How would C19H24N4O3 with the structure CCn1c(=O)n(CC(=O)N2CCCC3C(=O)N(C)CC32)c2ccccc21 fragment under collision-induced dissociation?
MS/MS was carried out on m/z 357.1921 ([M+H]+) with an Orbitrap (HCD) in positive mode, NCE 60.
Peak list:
above 30% of base peak: 175.087 | 5-30%: 119.060	147.055	147.092
